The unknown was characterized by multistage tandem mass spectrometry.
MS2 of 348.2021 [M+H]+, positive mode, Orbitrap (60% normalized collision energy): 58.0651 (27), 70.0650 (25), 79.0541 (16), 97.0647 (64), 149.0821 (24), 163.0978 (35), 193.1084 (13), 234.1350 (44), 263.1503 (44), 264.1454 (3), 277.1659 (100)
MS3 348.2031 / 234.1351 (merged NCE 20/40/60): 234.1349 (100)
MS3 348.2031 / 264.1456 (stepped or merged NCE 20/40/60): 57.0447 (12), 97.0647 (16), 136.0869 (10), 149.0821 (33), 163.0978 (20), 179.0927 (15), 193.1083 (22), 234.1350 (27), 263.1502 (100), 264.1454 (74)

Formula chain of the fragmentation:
C17H26N5O3+, minus C6H10O2 gives C11H16N5O+
C17H26N5O3+, minus C5H8O gives C12H18N5O2+
{"formula": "C17H25N5O3", "smiles": "CN1CCN(c2cc(N3CCOC4(CCCOC4)C3)ncn2)CC1=O", "name": "4-(6-{1,8-dioxa-4-azaspiro[5.5]undecan-4-yl}pyrimidin-4-yl)-1-methylpiperazin-2-one"}
